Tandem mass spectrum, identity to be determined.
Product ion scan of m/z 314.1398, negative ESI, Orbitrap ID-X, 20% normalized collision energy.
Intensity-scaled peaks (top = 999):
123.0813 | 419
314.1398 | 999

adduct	[M-H]-
neutral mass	315.1471
precursor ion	C18H20NO4-
fragments	123.0813 C8H11O-
formula	C18H21NO4
rdbe	9
groups	ester; amide; benzene ring; furan
smiles	CCOC(=O)c1ccc(NC(=O)CCc2ccc(CC)o2)cc1
